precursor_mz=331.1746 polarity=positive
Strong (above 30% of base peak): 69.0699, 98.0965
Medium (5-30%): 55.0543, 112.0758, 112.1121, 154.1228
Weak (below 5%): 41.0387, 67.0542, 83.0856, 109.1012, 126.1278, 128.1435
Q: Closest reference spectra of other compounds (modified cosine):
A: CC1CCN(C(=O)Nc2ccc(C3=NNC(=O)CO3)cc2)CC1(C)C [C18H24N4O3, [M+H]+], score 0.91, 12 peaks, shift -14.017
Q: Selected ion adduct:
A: [M+H]+
Q: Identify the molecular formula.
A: C15H21F3N4O
Q: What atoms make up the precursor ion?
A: C15H22F3N4O+
Q: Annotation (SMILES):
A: CC1CCN(C(=O)NCc2nccc(C(F)(F)F)n2)CC1(C)C
Q: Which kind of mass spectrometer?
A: Orbitrap ID-X
Q: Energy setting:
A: 60% (normalized)
